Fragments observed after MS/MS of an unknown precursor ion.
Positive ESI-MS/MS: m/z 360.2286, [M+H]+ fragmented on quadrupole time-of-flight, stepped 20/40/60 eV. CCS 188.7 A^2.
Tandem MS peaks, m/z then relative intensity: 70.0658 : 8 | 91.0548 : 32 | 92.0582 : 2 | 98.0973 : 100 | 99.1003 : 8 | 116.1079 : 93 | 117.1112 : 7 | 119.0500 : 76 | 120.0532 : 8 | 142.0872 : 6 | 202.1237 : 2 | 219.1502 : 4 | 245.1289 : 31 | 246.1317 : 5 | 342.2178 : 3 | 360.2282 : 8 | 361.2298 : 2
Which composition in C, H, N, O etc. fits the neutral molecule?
C20H29N3O3
Structure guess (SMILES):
C1CCN(C(=O)NC2CCN(C(=O)c3ccc(C)cc3)CC2)CC1(C)O
